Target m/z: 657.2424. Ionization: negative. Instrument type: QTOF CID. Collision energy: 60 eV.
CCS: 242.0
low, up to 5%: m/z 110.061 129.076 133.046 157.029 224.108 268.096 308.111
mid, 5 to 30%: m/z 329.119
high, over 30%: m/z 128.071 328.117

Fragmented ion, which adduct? [2M-H]-
Theoretical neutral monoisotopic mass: 329.1239
Molecular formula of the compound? C16H18F3NO3
SMILES: O=C(CCc1ccccc1C(F)(F)F)NC1CCC(C(=O)O)C1
